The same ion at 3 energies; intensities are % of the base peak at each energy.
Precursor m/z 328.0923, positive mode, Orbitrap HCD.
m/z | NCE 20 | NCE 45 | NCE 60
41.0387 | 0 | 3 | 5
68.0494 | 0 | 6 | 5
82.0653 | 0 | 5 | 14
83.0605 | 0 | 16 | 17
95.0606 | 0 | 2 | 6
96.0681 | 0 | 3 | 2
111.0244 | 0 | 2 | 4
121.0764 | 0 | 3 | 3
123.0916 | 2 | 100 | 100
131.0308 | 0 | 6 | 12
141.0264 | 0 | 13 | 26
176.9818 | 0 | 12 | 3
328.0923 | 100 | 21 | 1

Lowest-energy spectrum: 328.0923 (C14H16F2N3O2S+) on top. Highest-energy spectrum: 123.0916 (C7H11N2+) on top.
Q: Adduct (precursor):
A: [M+H]+
Q: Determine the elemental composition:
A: C14H15F2N3O2S
Q: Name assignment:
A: 1-{[1-(3,5-difluorobenzenesulfonyl)azetidin-3-yl]methyl}-2-methyl-1H-imidazole
Q: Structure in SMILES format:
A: Cc1nccn1CC1CN(S(=O)(=O)c2cc(F)cc(F)c2)C1
